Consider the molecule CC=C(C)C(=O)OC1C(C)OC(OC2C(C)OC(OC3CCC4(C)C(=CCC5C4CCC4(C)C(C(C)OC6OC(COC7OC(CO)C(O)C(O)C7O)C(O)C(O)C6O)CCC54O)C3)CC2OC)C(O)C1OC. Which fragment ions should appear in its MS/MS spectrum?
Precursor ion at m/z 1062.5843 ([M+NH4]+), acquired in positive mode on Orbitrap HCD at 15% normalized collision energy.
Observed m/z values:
below 5%: 461.2875 341.1078 [C12H21O11+] 323.1490 [C17H23O6+] 301.2527 283.2428 281.2264 223.0969 [C12H15O4+] 211.0968 [C11H15O4+] 95.0491 [C6H7O+]
5-30%: 479.3010 [C27H43O7+] 405.1758 325.1132 [C12H21O10+] 299.2375 255.1231 [C13H19O5+] 241.1071 [C12H17O5+] 179.0553 [C6H11O6+] 113.0595 [C6H9O2+] 97.0646 [C6H9O+]
above 30% of base peak: 355.1753 [C18H27O7+] 243.1229 [C12H19O5+]
